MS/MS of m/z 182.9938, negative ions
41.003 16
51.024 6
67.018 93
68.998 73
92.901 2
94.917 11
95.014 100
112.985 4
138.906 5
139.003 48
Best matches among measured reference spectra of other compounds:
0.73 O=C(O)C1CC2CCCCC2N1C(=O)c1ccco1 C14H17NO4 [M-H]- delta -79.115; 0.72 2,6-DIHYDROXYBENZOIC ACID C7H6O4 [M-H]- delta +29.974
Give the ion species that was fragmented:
[M-H]-
Formulas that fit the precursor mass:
C7H4O6 (+1.6 ppm), C5H4ClF3N2 (-2.4 ppm), C5H6F2O3S (+2.7 ppm), C8H8OS2 (-3.2 ppm)
From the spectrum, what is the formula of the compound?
C7H4O6
Peak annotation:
139.003 C6H3O4-; 95.014 C5H3O2-; 67.018 C4H3O-; 51.024 C4H3-
Substructures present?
carboxylic acid
Please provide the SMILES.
O=C(O)c1cc(=O)cc(C(=O)O)o1
What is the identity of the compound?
Chelidonic acid
Organism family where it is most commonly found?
Papaveraceae
Instrument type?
Orbitrap ID-X, MSn scans merged into one pseudo-MS2
Collision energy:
stepped or merged NCE 15/20/40/60
